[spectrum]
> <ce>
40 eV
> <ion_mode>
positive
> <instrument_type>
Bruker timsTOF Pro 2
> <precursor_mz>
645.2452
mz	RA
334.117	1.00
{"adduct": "[2M+Na]+", "neutral_mass": "311.1270", "formula": "C17H17N3O3"}
